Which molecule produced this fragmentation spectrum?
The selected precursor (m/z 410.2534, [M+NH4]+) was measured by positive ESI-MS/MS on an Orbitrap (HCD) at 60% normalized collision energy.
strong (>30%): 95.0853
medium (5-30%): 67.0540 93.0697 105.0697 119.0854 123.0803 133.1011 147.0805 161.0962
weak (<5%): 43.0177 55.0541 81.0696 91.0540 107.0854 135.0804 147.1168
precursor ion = C22H36NO6+
formula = C22H32O6
class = Lipids and lipid-like molecules > Prenol lipids > Sesquiterpenoids
np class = Terpenoids > Sesquiterpenoids
smiles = CC(=O)OC1(C)C(OC(=O)C2(C)OC2C)CCC2(C)CC(=O)C(=C(C)C)CC21
main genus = Pluchea
